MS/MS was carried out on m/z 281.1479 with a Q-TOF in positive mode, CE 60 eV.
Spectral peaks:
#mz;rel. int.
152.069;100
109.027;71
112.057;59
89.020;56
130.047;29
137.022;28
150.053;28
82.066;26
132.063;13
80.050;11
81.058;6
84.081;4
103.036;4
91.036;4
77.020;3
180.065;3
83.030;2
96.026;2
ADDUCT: [M+H]+
FORMULA: C12H19F3N2O2
SMILES: C1CCC1(O)CNC(=O)C1CN(C)CC1C(F)(F)F
